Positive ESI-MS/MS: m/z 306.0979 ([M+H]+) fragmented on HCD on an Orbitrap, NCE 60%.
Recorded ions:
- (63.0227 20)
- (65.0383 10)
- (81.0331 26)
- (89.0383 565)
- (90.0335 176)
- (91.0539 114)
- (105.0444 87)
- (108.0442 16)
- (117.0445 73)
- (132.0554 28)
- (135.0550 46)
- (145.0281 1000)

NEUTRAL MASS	305.0913
PRECURSOR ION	C16H12N5O2+
FRAGMENTS	145.0281 C9H5O2+; 91.0539 C7H7+; 90.0335 C6H4N+; 89.0383 C7H5+
FORMULA	C16H11N5O2
RDBE	14
GROUPS	amide; benzene ring; furan
SMILES	O=C(Nc1cccc(-c2nn[nH]n2)c1)c1cc2ccccc2o1
